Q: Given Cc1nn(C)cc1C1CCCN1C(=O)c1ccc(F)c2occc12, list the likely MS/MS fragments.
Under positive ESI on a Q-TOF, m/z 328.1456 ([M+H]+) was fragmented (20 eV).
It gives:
large: [163.0199, 328.1466]
medium: [232.0778]
small: [149.1080]
